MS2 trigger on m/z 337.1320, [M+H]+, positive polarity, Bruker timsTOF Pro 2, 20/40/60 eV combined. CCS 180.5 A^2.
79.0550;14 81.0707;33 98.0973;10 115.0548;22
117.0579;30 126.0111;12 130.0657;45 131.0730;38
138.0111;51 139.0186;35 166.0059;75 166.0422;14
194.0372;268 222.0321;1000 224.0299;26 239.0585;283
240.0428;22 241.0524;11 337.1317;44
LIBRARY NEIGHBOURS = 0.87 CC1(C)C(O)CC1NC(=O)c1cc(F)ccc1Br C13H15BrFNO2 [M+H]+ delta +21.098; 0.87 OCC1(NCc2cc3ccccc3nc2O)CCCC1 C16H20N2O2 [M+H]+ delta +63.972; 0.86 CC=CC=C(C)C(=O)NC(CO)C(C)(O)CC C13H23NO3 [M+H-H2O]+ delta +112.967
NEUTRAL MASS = 336.1241
FORMULA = C17H21ClN2O3
FRAGMENTS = 239.0585 C11H12ClN2O2+; 222.0321 C11H9ClNO2+; 194.0372 C10H9ClNO+; 166.0059 C8H5ClNO+; 139.0186 C10H3O+; 138.0111 C7H5ClN+; 131.0730 C9H9N+; 130.0657 C9H8N+
SMILES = O=C(NC1(CO)CCCC1)c1cc(N2CCCC2=O)ccc1Cl
NAME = 2-chloro-N-[1-(hydroxymethyl)cyclopentyl]-5-(2-oxopyrrolidin-1-yl)benzamide
